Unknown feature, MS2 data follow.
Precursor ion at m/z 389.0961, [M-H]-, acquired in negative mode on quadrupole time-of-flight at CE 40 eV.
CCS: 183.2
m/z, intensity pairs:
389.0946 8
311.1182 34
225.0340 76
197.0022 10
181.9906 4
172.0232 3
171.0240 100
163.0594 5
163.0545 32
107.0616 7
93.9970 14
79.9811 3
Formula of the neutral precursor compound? C14H22N4O5S2
What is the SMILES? CS(=O)(=O)N1CCN(CCC(=O)Nc2cccc(S(N)(=O)=O)c2)CC1
